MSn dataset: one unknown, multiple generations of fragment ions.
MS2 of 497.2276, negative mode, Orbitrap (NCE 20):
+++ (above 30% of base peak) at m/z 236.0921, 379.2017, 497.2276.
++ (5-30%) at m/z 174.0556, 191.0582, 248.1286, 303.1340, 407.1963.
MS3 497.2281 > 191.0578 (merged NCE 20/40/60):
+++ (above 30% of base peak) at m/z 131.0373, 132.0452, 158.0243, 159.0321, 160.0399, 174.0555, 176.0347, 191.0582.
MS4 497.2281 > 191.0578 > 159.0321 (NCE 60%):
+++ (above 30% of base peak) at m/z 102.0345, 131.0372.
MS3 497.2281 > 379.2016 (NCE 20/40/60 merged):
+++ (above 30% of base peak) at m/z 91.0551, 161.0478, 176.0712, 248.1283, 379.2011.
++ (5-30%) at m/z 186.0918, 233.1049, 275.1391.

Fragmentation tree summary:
C27H33N2O7- -(C17H24NO4)-> C10H9NO3- -(CH4O)-> C9H5NO2-
C27H33N2O7- -(C4H6O4)-> C23H27N2O3-
Adduct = [M-H]-
Formula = C27H34N2O7
Name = Moexipril
Smiles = CCOC(=O)C(CCc1ccccc1)NC(C)C(=O)N1Cc2cc(OC)c(OC)cc2CC1C(=O)O
